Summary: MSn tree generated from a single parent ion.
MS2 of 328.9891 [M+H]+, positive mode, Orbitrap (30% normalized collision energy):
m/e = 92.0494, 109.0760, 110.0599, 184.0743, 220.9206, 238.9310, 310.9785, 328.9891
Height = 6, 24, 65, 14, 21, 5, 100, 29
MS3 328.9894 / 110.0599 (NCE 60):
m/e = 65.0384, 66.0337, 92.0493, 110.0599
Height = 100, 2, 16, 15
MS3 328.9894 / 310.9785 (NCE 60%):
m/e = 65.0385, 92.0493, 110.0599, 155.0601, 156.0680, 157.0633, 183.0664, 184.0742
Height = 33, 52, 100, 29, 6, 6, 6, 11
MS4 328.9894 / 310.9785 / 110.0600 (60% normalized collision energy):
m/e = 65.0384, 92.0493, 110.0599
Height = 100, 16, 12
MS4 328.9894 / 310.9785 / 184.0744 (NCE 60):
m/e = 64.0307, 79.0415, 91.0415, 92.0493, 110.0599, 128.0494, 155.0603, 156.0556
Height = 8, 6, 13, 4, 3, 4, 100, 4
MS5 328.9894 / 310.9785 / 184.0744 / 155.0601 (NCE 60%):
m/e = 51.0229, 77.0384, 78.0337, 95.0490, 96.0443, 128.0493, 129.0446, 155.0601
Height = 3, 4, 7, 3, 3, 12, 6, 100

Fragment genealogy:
C10H10IN4O+, minus H2O gives C10H8IN4+, minus I gives C10H8N4+, minus HN2 gives C10H7N2+
Formula	C10H9IN4O
Smiles	O=C(NCc1ccccn1)c1[nH]ncc1I
